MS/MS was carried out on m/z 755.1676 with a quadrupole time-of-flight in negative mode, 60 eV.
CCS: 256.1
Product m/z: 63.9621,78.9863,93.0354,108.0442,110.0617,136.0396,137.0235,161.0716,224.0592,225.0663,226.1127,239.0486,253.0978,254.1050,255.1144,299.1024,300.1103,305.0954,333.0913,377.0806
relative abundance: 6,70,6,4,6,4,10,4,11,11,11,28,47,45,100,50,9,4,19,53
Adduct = [2M-H]-
Neutral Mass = 378.0886
Formula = C17H18N2O6S
Groups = carboxylic acid, amide, aniline nitrogen, sulfonamide, benzene ring, furan
Smiles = Cc1oc(CNC(=O)c2ccc3c(c2)CCN3S(C)(=O)=O)cc1C(=O)O
